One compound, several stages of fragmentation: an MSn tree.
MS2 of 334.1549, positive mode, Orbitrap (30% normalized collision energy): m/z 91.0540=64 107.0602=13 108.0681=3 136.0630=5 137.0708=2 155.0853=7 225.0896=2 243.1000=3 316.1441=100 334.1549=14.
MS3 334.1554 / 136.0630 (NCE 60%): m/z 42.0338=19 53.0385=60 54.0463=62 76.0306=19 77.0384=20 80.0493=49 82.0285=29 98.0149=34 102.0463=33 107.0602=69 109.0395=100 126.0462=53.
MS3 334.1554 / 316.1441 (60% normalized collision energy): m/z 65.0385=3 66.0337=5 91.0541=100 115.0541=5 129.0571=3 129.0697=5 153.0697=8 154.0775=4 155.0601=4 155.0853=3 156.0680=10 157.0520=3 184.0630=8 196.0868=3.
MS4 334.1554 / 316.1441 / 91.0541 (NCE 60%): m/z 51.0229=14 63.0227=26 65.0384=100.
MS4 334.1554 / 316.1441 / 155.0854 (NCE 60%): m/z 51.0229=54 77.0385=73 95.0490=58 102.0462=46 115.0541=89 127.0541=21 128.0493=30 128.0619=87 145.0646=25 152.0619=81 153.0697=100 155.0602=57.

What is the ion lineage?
C20H20N3O2+, minus C13H12NO gives C7H8N2O+
C20H20N3O2+, minus H2O gives C20H18N3O+, minus C13H11N3O gives C7H7+
C20H20N3O2+, minus H2O gives C20H18N3O+, minus C8H7N3O gives C12H11+
{"adduct": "[M+H]+", "formula": "C20H19N3O2", "smiles": "Cc1ncnc(C(=O)Nc2ccc(OCc3ccccc3)cc2)c1C"}
